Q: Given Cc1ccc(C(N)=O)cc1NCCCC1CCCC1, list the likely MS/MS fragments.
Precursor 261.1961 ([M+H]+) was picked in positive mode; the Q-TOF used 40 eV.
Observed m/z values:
mass = 69.0700; ab = 12.5; assignment = C5H9+ | mass = 91.0544; ab = 7.4; assignment = C7H7+ | mass = 93.0576; ab = 32.0; assignment = C6H7N+ | mass = 106.0653; ab = 9.0; assignment = C7H8N+ | mass = 108.0809; ab = 100.0; assignment = C7H10N+ | mass = 117.0338; ab = 3.6; assignment = C8H5O+ | mass = 134.0601; ab = 15.0; assignment = C8H8NO+ | mass = 150.0788; ab = 4.7; assignment = C8H10N2O+ | mass = 151.0866; ab = 15.7; assignment = C8H11N2O+
